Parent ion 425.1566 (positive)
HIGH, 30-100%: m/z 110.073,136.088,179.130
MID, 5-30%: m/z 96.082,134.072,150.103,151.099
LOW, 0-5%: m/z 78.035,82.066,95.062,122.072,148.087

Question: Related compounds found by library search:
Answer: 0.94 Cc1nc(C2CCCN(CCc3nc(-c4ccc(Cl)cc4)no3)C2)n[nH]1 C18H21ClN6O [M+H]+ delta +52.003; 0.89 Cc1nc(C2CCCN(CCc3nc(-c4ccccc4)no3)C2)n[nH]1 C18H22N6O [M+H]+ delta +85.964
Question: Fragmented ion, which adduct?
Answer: [M+H]+
Question: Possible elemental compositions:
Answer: C21H21FN6OS (+2.7 ppm), C12H24F4N6O4S (-5.3 ppm), C24H24O7 (-6.8 ppm); 206 CHNOPSFCl formulas within 10 ppm
Question: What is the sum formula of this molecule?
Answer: C21H21FN6OS
Question: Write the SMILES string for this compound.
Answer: Cc1nc(C2CCCN(Cc3nc4cc(-c5ccc(F)cc5)sc4c(=O)[nH]3)C2)n[nH]1
Question: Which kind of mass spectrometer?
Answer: Bruker timsTOF Pro 2
Question: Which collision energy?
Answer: 60 eV
Question: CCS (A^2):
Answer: 204.2
